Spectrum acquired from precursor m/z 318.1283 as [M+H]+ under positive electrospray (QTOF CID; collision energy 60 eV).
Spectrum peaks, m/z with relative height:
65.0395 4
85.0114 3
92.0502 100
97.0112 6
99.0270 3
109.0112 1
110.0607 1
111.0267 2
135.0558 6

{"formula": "C16H19N3O2S", "smiles": "CC1CN(C(=O)NCc2ccccn2)CC(c2ccsc2)O1"}
